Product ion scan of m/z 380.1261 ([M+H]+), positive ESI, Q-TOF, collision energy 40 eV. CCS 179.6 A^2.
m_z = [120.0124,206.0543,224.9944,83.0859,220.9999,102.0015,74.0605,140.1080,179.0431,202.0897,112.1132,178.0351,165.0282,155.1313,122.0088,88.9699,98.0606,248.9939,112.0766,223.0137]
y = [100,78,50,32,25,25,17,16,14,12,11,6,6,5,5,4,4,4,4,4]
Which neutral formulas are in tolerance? C15H20F3N3O3S (+2.8 ppm), C20H18ClN5O (-3.1 ppm), C21H18FN3OS (+8.9 ppm), C14H26N3O3PS2 (+9.2 ppm), C14H28Cl2FNO3S (+9.8 ppm); 121 CHNOPSFCl formulas within 10 ppm. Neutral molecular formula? C15H20F3N3O3S. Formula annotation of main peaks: 224.9944 C6H4F3N2O2S+; 220.9999 C7H4F3N2OS+; 120.0124 C3H6NO2S+; 83.0859 C6H11+; 74.0605 C3H8NO+. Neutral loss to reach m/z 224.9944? C9H17NO. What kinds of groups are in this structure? amide; pyrimidine; trifluoromethyl. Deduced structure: C1CCCCC1N(C)C(=O)CS(=O)Cc1nc(O)cc(C(F)(F)F)n1.
